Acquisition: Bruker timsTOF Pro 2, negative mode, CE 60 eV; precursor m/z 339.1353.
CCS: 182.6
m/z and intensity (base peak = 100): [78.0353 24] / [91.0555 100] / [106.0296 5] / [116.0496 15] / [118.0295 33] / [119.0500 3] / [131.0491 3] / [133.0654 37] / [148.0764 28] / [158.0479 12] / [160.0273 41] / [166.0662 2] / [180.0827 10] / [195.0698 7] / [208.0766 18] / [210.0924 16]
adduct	[M-H]-
formula	C19H20N2O4
smiles	Cc1cc(C(=O)O)cc(C(=O)N(C)C2CCOC2c2cccnc2)c1
